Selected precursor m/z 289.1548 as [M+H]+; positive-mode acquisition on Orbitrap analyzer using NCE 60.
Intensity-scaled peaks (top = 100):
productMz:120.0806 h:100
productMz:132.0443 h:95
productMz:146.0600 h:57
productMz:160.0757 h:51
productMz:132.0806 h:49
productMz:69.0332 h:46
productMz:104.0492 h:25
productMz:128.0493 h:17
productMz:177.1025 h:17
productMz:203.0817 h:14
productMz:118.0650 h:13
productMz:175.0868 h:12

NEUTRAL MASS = 288.1474
FORMULA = C16H20N2O3
FRAGMENTS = 160.0757 C10H10NO+, 146.0600 C9H8NO+, 132.0806 C9H10N+, 132.0443 C8H6NO+, 128.0493 C9H6N+, 120.0806 C8H10N+, 104.0492 C7H6N+, 69.0332 C4H5O+
SMILES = C1CN(C)C(=O)c2cc(NC(=O)C3CCOC3C)ccc21
